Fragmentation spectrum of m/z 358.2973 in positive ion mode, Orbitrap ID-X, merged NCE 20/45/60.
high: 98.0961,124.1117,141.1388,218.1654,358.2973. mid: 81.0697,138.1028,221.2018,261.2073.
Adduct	[M+H]+
Precursor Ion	C21H36N5+
Formula	C21H35N5
Rdbe	7
Groups	secondary amine, pyridine
Smiles	c1cc2nc(c1)CNC1CCCCC1NCCNC1CCCCC1NC2
Name	Imisopasem
